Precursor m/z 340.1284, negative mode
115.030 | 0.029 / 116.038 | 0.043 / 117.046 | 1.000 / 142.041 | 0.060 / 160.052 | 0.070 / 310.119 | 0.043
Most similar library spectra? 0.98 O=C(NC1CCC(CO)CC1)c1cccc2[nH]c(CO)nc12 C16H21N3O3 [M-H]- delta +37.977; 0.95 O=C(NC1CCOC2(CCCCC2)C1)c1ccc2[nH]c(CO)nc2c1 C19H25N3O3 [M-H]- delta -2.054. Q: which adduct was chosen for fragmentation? [M-H]-. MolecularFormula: C16H18F3N3O2. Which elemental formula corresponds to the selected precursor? C16H17F3N3O2-. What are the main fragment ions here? 310.119 C15H15F3N3O-, 160.052 C8H6N3O-, 142.041 C8H4N3-, 117.046 C7H5N2-, 116.038 C7H4N2-. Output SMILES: O=C(NC1CCC(C(F)(F)F)CC1)c1ccc2[nH]c(CO)nc2c1. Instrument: Bruker timsTOF Pro 2. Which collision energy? 60 eV. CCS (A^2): 184.0.
